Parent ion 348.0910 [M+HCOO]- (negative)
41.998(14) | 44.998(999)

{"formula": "C16H17NO3S", "precursor_ion": "C17H18NO5S-", "smiles": "c12cc(C(O)CNC(=O)Cc3ccsc3)ccc1OCC2", "instrument": "Orbitrap ID-X", "collision_energy": "NCE 60"}
